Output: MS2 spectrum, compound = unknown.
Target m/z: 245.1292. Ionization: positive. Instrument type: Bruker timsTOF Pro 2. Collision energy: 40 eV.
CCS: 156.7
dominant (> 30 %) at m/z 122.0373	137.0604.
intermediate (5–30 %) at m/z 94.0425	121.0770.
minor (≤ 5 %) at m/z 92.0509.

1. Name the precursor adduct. [M+H]+
2. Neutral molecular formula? C14H16N2O2
3. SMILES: COc1ccc(CNc2ccc(C)cn2)cc1O
